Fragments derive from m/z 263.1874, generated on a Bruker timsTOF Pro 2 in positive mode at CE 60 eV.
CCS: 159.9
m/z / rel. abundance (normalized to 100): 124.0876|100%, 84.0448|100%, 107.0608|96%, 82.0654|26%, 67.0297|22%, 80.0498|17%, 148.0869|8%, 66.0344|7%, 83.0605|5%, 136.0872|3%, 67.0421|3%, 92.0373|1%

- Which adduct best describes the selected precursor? [M+H]+
- Predicted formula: C14H22N4O
- What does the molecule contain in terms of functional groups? lactam; aniline nitrogen; pyrimidine
- Proposed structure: Cc1cc(C)nc(NC2CC(=O)N(C(C)(C)C)C2)n1
